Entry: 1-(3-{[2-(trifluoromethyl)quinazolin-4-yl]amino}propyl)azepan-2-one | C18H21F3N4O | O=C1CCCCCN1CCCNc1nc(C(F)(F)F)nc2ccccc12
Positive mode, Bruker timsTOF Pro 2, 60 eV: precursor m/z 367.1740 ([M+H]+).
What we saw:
ProductMz  rel. int.
226.060  2
154.123  19
126.092  36
98.097  100
81.070  2
